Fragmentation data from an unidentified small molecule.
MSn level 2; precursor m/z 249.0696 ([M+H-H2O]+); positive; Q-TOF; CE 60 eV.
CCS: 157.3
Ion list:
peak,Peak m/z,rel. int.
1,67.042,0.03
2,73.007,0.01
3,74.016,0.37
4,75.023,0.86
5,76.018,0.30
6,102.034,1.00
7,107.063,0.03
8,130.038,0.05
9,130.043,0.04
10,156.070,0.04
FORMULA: C12H14N2O3S
GROUPS: alcohol, nitrile, sulfonamide, benzene ring
SMILES: CC1(O)CC(NS(=O)(=O)c2cccc(C#N)c2)C1
